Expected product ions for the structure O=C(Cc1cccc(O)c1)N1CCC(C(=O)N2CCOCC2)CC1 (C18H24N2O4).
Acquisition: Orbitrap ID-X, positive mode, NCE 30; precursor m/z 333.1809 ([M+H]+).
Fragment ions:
mzs = [84.081,88.076,107.049,112.076,176.071,199.144,315.170,333.181]
intensities = [6,15,12,100,4,33,3,13]
label = ["C5H10N+","C4H10NO+","C7H7O+","C6H10NO+","C10H10NO2+","C10H19N2O2+","C18H23N2O3+","C18H25N2O4+"]
